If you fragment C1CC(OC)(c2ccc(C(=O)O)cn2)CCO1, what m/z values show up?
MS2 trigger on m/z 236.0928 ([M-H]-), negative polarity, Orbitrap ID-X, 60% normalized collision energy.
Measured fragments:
(160.0760, 27), (148.0761, 100), (142.0654, 4), (130.0657, 15), (44.9977, 26)
